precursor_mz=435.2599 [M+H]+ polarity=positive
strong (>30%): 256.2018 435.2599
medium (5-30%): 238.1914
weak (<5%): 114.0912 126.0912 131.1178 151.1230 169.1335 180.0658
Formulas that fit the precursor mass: C22H34N4O5 (-0.7 ppm), C19H38ClF3N2O3 (+0.7 ppm), C24H41Cl2FO (+1.8 ppm), C20H33F3N4O3 (+4.9 ppm); 40 CHNOPSFCl formulas within 5 ppm. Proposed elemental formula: C22H34N4O5. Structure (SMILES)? COC(=O)c1c(C)[nH]c(C(=O)N2CCC(CC(=O)NCCN3CCOCC3)CC2)c1C. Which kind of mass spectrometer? Orbitrap ID-X. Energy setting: 20% (normalized).
